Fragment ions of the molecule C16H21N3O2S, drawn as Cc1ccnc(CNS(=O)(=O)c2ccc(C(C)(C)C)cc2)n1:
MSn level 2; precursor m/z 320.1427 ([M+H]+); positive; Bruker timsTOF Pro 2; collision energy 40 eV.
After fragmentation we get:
Ion m/z = 133.1024; 105.0710; 123.0800; 91.0554; 122.0723; 161.1086; 198.1039; 107.0615; 95.0614; 131.0866; 254.1660; 152.0289
Relative intensity = 100; 73; 64; 52; 49; 31; 19; 18; 16; 13; 12; 10
label = C10H13+; -; -; -; C6H8N3+; -; -; C6H7N2+; C5H7N2+; C10H11+; -; C6H6N3S+
